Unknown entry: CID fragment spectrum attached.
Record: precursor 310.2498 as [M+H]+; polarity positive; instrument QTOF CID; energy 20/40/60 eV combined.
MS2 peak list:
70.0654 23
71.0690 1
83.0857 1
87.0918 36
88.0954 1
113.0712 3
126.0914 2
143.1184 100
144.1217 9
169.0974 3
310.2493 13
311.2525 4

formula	C17H31N3O2
smiles	CCC(=O)N1CCC(NC(=O)NC(C)CC2CCCCC2)C1
